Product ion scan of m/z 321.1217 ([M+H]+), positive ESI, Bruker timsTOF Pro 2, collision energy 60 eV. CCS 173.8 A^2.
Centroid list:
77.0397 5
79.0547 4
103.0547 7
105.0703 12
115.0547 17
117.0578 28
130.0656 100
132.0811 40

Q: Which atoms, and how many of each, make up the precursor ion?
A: C17H16F3N2O+
Q: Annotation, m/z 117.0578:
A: C8H7N+
Q: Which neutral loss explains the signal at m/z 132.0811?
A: C8H6F3NO
Q: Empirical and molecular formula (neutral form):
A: C17H15F3N2O
Q: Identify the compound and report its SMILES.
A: O=C(Nc1cccc(C(F)(F)F)c1)C1Cc2ccccc2CN1
